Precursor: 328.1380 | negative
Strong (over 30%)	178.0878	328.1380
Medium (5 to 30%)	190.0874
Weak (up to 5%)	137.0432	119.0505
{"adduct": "[M-H]-", "neutral_mass": "329.1449", "formula": "C19H23NO2S", "groups": "amide, phenol, benzene ring, pyrrolidine, thiophene", "smiles": "Cc1ccc(C2CCCN2C(=O)CCCc2ccc(O)cc2)s1", "instrument": "Bruker timsTOF Pro 2", "collision_energy": "20 eV", "ccs": "181.1"}
